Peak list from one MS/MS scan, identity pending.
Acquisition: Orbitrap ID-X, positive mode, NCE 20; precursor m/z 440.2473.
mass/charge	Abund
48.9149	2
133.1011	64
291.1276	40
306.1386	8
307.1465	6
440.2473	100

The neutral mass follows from [M+H]+ as 440.2473 - 1.0073 = 439.2400 Da.
Taking C24H33N5OS from the 40 candidates at 5 ppm (-1.3 ppm error, RDBE 11).
Breaking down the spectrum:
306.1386 C14H20N5OS+, loss of C10H14
291.1276 C14H19N4OS+, loss of C10H15N
133.1011 C10H13+, loss of C14H21N5OS
Bond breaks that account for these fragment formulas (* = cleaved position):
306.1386 *NC(=O)C1CCN(c2cnc(N3CCSCC3)nc2)CC1
291.1276 *C(=O)C1CCN(c2cnc(N3CCSCC3)nc2)CC1
133.1011 *Cc1c(C)cc(C)cc1C
Record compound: 1-[2-(THIOMORPHOLIN-4-YL)PYRIMIDIN-5-YL]-N-[(2,4,6-TRIMETHYLPHENYL)METHYL]PIPERIDINE-4-CARBOXAMIDE [C24H33N5OS] C1CSCCN1c1ncc(N2CCC(C(=O)NCc3c(C)cc(C)cc3C)CC2)cn1
